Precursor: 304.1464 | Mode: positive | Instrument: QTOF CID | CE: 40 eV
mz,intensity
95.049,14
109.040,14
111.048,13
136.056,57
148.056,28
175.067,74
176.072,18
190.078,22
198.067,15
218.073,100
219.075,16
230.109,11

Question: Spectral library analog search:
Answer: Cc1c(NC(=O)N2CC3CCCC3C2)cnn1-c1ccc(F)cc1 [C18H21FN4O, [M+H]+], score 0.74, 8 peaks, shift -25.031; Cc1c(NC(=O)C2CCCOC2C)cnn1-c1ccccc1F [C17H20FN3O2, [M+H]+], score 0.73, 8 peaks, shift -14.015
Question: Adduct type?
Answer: [M+H]+
Question: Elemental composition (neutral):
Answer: C16H18FN3O2
Question: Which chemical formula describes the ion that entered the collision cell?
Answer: C16H19FN3O2+
Question: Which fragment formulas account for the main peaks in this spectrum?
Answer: 218.073 C11H9FN3O+; 190.078 C10H9FN3+; 175.067 C10H8FN2+; 109.040 C5H5N2O+; 95.049 C6H7O+
Question: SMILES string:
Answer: Cc1c(NC(=O)C(O)C2CCC2)cnn1-c1ccccc1F
